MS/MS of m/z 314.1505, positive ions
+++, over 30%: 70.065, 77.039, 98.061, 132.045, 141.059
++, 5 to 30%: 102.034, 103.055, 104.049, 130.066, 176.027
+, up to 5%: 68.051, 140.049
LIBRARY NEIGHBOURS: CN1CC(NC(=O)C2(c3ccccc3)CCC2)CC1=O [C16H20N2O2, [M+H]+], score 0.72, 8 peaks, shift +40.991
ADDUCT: [M+H]+
NEUTRAL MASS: 313.1426
CANDIDATE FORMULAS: C17H19N3O3 (+1.9 ppm), C9H23N5O5S (+3.9 ppm), C11H21F2N3O5 (-5.4 ppm), C9H24ClN7OS (-6.2 ppm), C17H22ClF2N (+7.5 ppm); 35 CHNOPSFCl formulas within 10 ppm
FORMULA: C17H19N3O3
FRAGMENTS: 141.059 C10H7N+; 132.045 C8H6NO+; 130.066 C9H8N+; 104.049 C7H6N+; 103.055 C8H7+; 98.061 C5H8NO+; 77.039 C6H5+; 70.065 C4H8N+
DIAGNOSTIC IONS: 77.039 = phenyl
SMILES: N#Cc1ccc(OC2CN(C(=O)CC3CCCC(=O)N3)C2)cc1
INSTRUMENT: Bruker timsTOF Pro 2
COLLISION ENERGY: 60 eV
CCS: 187.2
